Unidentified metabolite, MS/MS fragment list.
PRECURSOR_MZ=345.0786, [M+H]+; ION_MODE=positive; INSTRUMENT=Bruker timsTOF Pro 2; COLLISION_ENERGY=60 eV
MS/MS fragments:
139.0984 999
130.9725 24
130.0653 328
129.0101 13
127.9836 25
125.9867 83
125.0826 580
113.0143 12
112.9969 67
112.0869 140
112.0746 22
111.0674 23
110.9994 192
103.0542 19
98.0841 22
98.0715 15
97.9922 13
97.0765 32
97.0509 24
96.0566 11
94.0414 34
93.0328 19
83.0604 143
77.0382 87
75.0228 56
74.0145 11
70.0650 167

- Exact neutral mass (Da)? 344.0710
- Precursor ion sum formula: C13H18ClN4O3S+
- Assign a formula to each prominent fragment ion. 139.0984 C6H11N4+; 125.0826 C5H9N4+; 110.9994 C6H4Cl+
- Fragment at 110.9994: C6H4Cl+
- Which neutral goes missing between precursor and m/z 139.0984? C7H7ClO3S
- What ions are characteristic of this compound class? 77.0382 = phenyl
- Best-fit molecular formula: C13H17ClN4O3S
- Rings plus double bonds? 7
- Functional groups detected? methoxy; sulfonamide; benzene ring; aryl chloride
- Connectivity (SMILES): c1(Cl)ccc(S(=O)(=O)Nc2nc(C(C)C)nn2C)c(OC)c1
- Exam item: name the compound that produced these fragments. 4-chloro-2-methoxy-N-[1-methyl-3-(propan-2-yl)-1H-1,2,4-triazol-5-yl]benzene-1-sulfonamide
